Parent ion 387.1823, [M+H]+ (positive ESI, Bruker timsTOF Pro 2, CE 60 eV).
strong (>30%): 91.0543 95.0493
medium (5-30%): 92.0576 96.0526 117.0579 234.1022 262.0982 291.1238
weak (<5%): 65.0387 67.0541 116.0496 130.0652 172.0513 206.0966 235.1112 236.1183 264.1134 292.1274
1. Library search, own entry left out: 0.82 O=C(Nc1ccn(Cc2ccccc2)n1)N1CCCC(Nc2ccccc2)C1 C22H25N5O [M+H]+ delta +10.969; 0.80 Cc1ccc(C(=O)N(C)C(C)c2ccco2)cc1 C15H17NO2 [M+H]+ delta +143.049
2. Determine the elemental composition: C23H22N4O2
3. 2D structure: Cc1ccc(CN(C)C(=O)c2cn(Cc3ccccc3)nc2-c2cccnc2)o1
